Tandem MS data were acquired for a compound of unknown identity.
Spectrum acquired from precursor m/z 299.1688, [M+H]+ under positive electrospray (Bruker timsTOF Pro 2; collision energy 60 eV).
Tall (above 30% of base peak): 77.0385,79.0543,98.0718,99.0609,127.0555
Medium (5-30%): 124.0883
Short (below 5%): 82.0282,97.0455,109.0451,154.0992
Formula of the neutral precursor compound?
C14H20F2N4O
Which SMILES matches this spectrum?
Cc1nc(C)n(C2CN(C(=O)C3CCCCC3(F)F)C2)n1
